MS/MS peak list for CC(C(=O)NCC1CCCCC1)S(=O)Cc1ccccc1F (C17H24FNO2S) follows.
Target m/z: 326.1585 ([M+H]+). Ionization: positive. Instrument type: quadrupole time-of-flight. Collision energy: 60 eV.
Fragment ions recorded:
mz,intensity
74.060,5
81.070,11
83.029,20
86.060,5
87.068,2
109.045,100
140.107,7
Collision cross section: 175.9
